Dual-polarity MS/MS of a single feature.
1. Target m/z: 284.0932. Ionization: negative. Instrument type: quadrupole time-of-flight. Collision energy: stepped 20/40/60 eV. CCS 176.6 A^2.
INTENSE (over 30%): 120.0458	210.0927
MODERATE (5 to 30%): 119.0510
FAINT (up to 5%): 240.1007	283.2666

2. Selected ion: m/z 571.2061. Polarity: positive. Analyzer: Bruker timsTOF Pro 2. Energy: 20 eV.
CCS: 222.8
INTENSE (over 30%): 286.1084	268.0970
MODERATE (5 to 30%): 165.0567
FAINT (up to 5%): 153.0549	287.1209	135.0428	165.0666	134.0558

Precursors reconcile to 285.1005 from 284.0932 as [M-H]-; 285.0994 from 571.2061 as [2M+H]+.
formula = C16H15NO4
fragments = from the [M-H]- precursor, 210.0927 C14H12NO-; 120.0458 C7H6NO-; 119.0510 C8H7O-
smiles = COc1ccc(CNC(=O)c2ccccc2)cc1C(=O)O
